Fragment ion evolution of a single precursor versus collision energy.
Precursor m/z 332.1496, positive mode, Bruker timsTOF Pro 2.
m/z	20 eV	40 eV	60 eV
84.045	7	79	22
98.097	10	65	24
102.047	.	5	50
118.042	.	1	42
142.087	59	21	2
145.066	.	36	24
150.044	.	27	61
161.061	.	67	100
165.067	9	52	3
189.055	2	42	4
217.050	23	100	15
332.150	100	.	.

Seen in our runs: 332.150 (C18H22NO5+) tops the low-energy scan, 161.061 (C10H9O2+) tops the high-energy scan.
Question: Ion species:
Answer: [M+H]+
Question: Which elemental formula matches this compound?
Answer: C18H21NO5
Question: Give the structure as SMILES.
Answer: c1(=O)cc(CC(=O)N2CC(C)OC(C)C2)c2ccc(OC)cc2o1
